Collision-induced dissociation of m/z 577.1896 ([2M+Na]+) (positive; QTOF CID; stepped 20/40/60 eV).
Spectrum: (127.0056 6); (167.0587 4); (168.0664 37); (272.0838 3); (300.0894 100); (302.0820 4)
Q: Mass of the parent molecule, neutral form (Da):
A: 277.0997
Q: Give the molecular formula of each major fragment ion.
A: 300.0894 C12H15N5NaOS+
Q: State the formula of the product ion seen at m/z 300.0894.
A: C12H15N5NaOS+
Q: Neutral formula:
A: C12H15N5OS
Q: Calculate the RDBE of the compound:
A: 8
Q: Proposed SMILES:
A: C(N)(=O)C(C)Sc1nnnn1-c1ccc(C)cc1C
